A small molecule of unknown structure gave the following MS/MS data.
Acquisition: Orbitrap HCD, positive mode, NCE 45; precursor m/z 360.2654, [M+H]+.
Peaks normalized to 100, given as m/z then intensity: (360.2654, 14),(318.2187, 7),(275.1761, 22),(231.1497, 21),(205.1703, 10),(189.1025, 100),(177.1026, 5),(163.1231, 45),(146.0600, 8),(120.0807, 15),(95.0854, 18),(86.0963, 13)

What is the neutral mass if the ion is [M+H]+? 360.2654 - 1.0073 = 359.2581 Da.
Formula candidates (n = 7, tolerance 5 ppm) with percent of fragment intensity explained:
C14H33N9S +0.4 ppm, 49%
C21H33N3O2 +2.4 ppm, 100%
C16H34ClN7 +4.7 ppm, 59%
Peak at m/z 318.2187: consistent with C18H28N3O2+ from C21H33N3O2, impossible for C16H34ClN7.
Note: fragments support C21H33N3O2 best. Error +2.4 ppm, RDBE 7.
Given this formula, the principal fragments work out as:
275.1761 C16H23N2O2+, loss of C5H11N
231.1497 C14H19N2O+, loss of C7H15NO
205.1703 C13H21N2+, loss of C8H13NO2
189.1025 C11H13N2O+, loss of C10H21NO
163.1231 C10H15N2+, loss of C11H19NO2
146.0600 C9H8NO+, loss of C12H26N2O
120.0807 C8H10N+, loss of C13H24N2O2
95.0854 C7H11+, loss of C14H23N3O2
86.0963 C5H12N+, loss of C16H22N2O2
Record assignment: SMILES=CC(C)N1CCN(c2ccc(C(=O)NCC3CCCCC3O)cc2)CC1; formula=C21H33N3O2
